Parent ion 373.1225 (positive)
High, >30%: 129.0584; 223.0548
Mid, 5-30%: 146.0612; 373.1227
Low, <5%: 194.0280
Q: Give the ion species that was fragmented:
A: [M+H]+
Q: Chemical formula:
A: C19H20N2O4S
Q: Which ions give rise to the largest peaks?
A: 146.0612 C9H8NO+, 129.0584 C9H7N+
Q: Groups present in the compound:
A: alcohol, methoxy, sulfonamide, benzene ring, pyridine
Q: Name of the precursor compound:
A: N-[2-hydroxy-1-(4-methoxyphenyl)ethyl]-N-methylisoquinoline-5-sulfonamide
Q: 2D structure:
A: COc1ccc(C(CO)N(C)S(=O)(=O)c2cccc3cnccc23)cc1
Q: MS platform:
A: Bruker timsTOF Pro 2
Q: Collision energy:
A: stepped 20/40/60 eV
Q: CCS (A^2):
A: 187.5
